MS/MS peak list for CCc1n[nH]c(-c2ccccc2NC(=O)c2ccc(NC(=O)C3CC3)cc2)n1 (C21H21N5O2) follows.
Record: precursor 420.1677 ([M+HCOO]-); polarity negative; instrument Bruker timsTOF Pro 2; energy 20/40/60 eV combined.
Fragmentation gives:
# intense (30-100%)
187.0990 374.1617
# moderate (5-30%)
213.0769 356.1499 375.1589
# faint (0-5%)
92.0500 160.0743 172.0785 288.1250 301.0971 301.1107
